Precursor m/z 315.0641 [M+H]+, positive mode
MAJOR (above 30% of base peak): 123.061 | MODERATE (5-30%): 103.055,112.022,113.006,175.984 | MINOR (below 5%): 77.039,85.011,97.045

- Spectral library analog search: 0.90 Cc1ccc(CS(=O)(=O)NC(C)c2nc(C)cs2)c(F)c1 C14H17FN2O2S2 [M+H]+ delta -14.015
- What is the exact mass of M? 314.0559
- Which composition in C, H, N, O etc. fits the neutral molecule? C13H15FN2O2S2
- Report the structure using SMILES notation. Cc1cc(CNCc2ccc(S(N)(=O)=O)s2)ccc1F
- Which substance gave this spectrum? 5-({[(4-fluoro-3-methylphenyl)methyl]amino}methyl)thiophene-2-sulfonamide
- Which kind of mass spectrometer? Bruker timsTOF Pro 2
- CE: 40 eV
- CCS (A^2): 176.8
